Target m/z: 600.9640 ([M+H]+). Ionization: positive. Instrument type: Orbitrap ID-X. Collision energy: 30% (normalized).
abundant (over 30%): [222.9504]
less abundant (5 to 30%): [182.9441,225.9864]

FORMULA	C25H19Br2ClN4O2
NAME	eIF4A3-IN-2
SMILES	O=C(c1cnn2cc(Br)ccc12)N1CCN(C(=O)c2ccc(Br)cc2)C(c2ccc(Cl)cc2)C1
